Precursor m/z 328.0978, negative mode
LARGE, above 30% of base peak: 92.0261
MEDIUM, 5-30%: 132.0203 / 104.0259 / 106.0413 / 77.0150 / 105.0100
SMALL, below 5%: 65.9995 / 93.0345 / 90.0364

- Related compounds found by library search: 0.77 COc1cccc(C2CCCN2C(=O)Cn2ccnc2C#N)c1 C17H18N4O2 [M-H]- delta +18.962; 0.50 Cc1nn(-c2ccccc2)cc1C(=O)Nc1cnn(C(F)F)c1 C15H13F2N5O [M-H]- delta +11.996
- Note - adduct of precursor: [M-H]-
- Exact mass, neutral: 329.1043
- Which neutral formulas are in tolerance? C16H16ClN5O (+2.2 ppm), C14H20FN3OS2 (+5.8 ppm), C11H16ClF4N5 (+6.2 ppm), C13H20ClN5OS (-8.0 ppm); 61 CHNOPSFCl formulas within 10 ppm
- Predicted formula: C16H16ClN5O
- Any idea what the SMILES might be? O=C(Cn1ccnc1C#N)N1CCN(c2cccc(Cl)c2)CC1
- Which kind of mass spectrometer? Bruker timsTOF Pro 2
- Which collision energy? 60 eV
- CCS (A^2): 182.2
